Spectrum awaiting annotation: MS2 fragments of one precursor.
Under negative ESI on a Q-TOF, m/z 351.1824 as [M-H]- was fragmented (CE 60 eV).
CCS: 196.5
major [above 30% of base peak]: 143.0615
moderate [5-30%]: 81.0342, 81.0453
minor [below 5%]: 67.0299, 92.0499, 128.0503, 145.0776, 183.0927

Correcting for [M-H]-, the parent compound comes out at 351.1824 + 1.0073 = 352.1897 Da.
formula_candidates=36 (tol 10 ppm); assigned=C20H24N4O2; error=-0.7 ppm; rdbe=11
With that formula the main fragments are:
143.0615 C9H7N2-, loss of C11H16N2O2
81.0453 C4H5N2-, loss of C16H18N2O2
81.0342 C5H5O-, loss of C15H18N4O
Match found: C20H24N4O2 / c1(C2OCCCC2CNc2nc3ccccc3cc2CO)ccnn1C
